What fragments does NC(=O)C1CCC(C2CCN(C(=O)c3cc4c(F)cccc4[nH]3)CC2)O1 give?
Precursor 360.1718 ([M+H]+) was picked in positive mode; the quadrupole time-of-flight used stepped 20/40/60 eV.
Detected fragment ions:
+++ [>30%] at m/z 199.144 [C10H19N2O2+] 360.172 [C19H23FN3O3+] 154.123 [C9H16NO+] 162.035 [C9H5FNO+].
++ [5-30%] at m/z 197.129 [C10H17N2O2+] 225.124 [C11H17N2O3+] 134.040 [C8H5FN+] 107.030.
CCS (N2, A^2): 182.8
